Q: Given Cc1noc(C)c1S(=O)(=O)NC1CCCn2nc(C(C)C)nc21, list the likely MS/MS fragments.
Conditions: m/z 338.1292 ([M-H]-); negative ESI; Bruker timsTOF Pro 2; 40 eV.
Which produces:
  63.963 / 7
  64.971 / 2
  94.041 / 8
  95.049 / 9
  96.046 / 15
  110.073 / 100
  136.088 / 65
  160.007 / 6
  175.018 / 5
  175.098 / 3
  177.114 / 3
  179.128 / 6
  243.091 / 4
  338.130 / 8
